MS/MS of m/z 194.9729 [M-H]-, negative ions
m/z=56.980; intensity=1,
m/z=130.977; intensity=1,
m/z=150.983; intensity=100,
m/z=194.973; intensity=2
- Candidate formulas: C4H6ClN2O3P (-1.4 ppm), C6H3F3O2S (-2.1 ppm), C9H2F2OS (+3.7 ppm); 4 CHNOPSFCl formulas within 5 ppm
- Give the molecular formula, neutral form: C6H3F3O2S
- Assigned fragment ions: 150.983 C5H2F3S-
- Based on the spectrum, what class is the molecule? Organoheterocyclic compounds > Thiophenes > Thiophene carboxylic acids and derivatives
- Give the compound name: 5-(trifluoromethyl)thiophene-2-carboxylic acid
- Structure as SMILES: O=C(O)c1ccc(C(F)(F)F)s1
- Which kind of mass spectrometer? Orbitrap ID-X
- Which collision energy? 20% (normalized)
